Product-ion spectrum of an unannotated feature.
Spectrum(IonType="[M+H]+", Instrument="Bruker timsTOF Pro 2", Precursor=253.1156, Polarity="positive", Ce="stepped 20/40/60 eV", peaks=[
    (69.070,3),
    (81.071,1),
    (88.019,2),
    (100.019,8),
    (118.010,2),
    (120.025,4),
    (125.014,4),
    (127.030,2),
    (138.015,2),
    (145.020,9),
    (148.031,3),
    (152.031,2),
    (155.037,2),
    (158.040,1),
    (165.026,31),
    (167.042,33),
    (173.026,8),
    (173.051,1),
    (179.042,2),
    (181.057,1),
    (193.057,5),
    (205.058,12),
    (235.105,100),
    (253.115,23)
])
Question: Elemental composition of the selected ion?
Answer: C13H15F2N2O+
Question: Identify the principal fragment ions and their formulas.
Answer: 235.105 C13H13F2N2+; 205.058 C11H7F2N2+; 193.057 C10H7F2N2+; 167.042 C8H5F2N2+; 165.026 C8H3F2N2+; 120.025 C7H3FN+; 69.070 C5H9+
Question: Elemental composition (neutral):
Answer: C13H14F2N2O
Question: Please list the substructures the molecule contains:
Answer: alcohol, aniline nitrogen, nitrile, benzene ring, pyrrolidine, aryl fluoride
Question: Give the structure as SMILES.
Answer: CC(O)C1CCN(c2c(F)cc(C#N)cc2F)C1
